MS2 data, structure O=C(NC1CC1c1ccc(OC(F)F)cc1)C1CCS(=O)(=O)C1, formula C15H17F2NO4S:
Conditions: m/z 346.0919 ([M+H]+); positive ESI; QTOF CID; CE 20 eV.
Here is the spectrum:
(129.001,11) <C5H5O2S+>
(147.012,31)
(148.076,19)
(157.046,29) <C8H7F2O+>
(176.038,9) <C6H10NO3S+>
(183.062,63) <C10H9F2O+>
(200.089,100) <C10H12F2NO+>
(201.087,18)
(278.085,10) <C14H16NO3S+>
(326.086,28) <C15H17FNO4S+>
(328.081,5) <C15H16F2NO3S+>
(346.093,46) <C15H18F2NO4S+>
Ion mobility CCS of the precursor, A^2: 179.6
